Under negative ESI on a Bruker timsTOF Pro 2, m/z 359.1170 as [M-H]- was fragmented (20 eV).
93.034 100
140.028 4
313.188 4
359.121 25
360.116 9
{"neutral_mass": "360.1241", "formula": "C19H21ClN2O3", "precursor_ion": "C19H20ClN2O3-", "fragments": "140.028 C7H7ClN-, 93.034 C6H5O-", "smiles": "O=C(O)c1ccccc1OCCN1CCN(c2ccc(Cl)cc2)CC1"}
